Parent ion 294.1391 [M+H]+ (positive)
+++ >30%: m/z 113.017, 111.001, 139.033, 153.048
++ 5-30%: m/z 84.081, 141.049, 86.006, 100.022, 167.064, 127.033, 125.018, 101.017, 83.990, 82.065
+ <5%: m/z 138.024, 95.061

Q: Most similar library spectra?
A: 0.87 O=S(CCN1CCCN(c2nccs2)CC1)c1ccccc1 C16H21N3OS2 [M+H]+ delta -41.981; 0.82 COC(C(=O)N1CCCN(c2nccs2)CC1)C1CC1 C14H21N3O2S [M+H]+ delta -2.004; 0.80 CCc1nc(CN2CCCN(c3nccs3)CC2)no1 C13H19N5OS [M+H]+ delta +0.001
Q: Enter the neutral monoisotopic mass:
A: 293.1310
Q: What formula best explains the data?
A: C13H19N5OS
Q: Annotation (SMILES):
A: Cc1nc(C(C)N2CCCN(c3nccs3)CC2)no1
Q: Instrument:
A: Bruker timsTOF Pro 2
Q: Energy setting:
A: 60 eV
Q: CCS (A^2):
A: 160.4
